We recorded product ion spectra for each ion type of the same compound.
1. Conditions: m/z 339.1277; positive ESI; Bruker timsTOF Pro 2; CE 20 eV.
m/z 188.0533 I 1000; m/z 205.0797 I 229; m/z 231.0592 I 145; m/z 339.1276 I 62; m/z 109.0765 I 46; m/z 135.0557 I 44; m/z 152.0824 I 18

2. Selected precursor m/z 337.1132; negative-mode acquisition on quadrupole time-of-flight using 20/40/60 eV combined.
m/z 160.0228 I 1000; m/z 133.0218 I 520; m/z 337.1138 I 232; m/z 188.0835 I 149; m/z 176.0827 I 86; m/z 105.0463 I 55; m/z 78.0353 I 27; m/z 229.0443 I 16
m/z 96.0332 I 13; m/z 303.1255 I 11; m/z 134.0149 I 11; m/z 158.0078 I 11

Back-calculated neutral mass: 338.1204 from 339.1277 as [M+H]+; 338.1205 from 337.1132 as [M-H]-.
Question: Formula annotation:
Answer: C18H18N4OS
Question: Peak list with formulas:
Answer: from the [M+H]+ precursor, 231.0592 C12H11N2OS+; 205.0797 C11H13N2S+; 188.0533 C11H10NS+; 135.0557 C7H7N2O+; 109.0765 C6H9N2+
Question: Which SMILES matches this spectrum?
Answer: CC(NC(=O)NCc1ccncc1)c1nc(-c2ccccc2)cs1
